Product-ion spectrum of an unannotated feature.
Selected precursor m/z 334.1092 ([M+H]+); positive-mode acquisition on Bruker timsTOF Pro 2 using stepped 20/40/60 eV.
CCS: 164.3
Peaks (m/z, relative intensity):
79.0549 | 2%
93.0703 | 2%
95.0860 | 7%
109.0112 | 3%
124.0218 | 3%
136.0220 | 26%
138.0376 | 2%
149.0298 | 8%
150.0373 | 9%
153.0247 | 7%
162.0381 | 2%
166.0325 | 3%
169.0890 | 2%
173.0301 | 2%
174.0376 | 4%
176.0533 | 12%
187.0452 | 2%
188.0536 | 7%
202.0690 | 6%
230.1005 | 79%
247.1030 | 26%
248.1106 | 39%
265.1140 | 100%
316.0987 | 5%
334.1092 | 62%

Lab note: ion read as [M+H]+, so M = 334.1092 - 1.0073 = 333.1019 Da.
Accurate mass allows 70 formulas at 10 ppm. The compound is C15H18F3NO2S (+2.7 ppm, 6 rings plus double bonds).
Peak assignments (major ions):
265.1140 C14H19NO2S+, loss of CF3
248.1106 C14H18NOS+, loss of CHF3O
247.1030 C14H17NOS+, loss of CH2F3O
176.0533 C10H10NS+, loss of C5H9F3O2
136.0220 C7H6NS+, loss of C8H13F3O2
Substructures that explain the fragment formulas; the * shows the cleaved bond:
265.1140 *S(=O)c1ccccc1N1CC2CCC(O)CC2C1
248.1106 *C1CCC2CN(c3ccccc3S(*)=O)CC2C1
247.1030 *C1CCC2CN(c3ccccc3S(*)=O)CC2C1
The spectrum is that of rac-(3aR,5R,7aS)-2-(2-trifluoromethanesulfinylphenyl)-octahydro-1H-isoindol-5-ol, C15H18F3NO2S, SMILES O=S(c1ccccc1N1CC2CCC(O)CC2C1)C(F)(F)F.
